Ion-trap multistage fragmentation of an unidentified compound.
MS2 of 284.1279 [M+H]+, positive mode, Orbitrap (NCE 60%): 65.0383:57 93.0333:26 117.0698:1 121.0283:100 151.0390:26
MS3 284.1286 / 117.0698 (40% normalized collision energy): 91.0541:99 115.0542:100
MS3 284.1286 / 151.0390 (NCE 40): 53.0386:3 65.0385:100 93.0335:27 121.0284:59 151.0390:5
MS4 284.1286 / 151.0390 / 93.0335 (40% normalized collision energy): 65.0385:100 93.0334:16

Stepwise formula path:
C17H18NO3+, minus C8H9NO3 gives C9H9+
C17H18NO3+, minus C9H11N gives C8H7O3+, minus C2H2O2 gives C6H5O+
Formula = C17H17NO3
Smiles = O=C(NC1(c2ccccc2)CC1)c1occ2c1CCOC2
